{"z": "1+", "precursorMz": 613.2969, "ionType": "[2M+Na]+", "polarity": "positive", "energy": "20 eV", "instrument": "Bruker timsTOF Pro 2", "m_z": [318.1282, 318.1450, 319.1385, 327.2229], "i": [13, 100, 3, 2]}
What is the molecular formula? C14H21N3O4.
